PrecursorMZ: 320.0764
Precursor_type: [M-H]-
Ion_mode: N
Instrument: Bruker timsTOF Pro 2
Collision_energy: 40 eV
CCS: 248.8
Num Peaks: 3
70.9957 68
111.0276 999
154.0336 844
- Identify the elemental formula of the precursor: C16H15FNO3S-
- Base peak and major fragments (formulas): 154.0336 C7H8NOS-, 111.0276 C6H7S-
- Proposed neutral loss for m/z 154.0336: C9H7FO2
- Molecular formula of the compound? C16H16FNO3S
- DBE: 9
- Which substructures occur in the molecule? carboxylic acid; amide; benzene ring; thiophene; aryl fluoride
- Proposed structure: Cc1cc(C)c(C(=O)NCC(C(=O)O)c2ccc(F)cc2)s1
- Which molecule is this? 3-[(3,5-dimethylthiophen-2-yl)formamido]-2-(4-fluorophenyl)propanoic acid
